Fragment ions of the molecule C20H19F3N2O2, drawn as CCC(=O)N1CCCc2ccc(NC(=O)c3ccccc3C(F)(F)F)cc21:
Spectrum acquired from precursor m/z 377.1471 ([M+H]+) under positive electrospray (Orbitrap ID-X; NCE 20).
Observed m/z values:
377.1466 [100%] [C20H20F3N2O2+]; 357.1402 [45%] [C20H19F2N2O2+]; 321.1206 [10%] [C17H16F3N2O+]; 337.1343 [4%] [C20H18FN2O2+]; 359.1361 [3%] [C20H18F3N2O+]
